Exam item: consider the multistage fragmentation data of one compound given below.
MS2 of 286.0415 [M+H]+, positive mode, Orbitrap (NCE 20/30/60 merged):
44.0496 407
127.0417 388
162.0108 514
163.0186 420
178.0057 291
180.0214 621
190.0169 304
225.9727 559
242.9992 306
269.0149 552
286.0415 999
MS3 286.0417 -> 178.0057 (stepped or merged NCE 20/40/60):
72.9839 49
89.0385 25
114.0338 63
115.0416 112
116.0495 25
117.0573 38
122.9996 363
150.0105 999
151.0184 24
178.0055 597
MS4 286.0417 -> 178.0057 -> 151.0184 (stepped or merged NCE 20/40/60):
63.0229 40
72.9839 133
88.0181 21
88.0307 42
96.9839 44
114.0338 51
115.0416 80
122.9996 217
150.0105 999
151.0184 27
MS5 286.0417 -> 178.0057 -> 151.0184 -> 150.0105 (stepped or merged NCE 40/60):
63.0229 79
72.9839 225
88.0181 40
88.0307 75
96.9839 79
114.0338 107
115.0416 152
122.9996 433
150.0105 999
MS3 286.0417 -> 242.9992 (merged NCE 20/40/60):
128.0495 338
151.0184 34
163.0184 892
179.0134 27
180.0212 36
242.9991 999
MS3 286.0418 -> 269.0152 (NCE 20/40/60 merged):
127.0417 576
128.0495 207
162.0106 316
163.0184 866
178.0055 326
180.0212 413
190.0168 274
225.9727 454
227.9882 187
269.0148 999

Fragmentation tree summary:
C11H13ClN3O2S+ -(C2H5N)-> C9H8ClN2O2S+
C11H13ClN3O2S+ -(H3N)-> C11H10ClN2O2S+
Composition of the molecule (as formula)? C11H12ClN3O2S. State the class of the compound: Organoheterocyclic compounds > Isoquinolines and derivatives. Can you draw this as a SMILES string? NCCNS(=O)(=O)c1ccc(Cl)c2ccncc12.
